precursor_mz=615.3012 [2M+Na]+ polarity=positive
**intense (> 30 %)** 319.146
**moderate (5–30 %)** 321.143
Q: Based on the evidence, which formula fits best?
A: C15H24N2O2S
Q: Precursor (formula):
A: C30H48N4NaO4S2+
Q: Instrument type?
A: Bruker timsTOF Pro 2
Q: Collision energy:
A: stepped 20/40/60 eV
Q: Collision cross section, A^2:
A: 244.4
